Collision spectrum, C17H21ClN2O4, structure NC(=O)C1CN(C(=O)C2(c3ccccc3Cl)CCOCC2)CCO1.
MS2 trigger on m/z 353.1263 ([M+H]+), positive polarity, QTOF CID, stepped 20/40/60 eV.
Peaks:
LARGE, >30% at m/z 125.0158 [C7H6Cl+], 195.0573 [C11H12ClO+].
MEDIUM, 5-30% at m/z 130.0781 [C10H10+], 131.0820 [C5H11N2O2+], 139.0316 [C8H8Cl+], 142.0776 [C11H10+], 151.0313 [C9H8Cl+], 165.0471 [C10H10Cl+], 177.0466 [C11H10Cl+], 353.1277 [C17H22ClN2O4+].
CCS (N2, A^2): 170.0
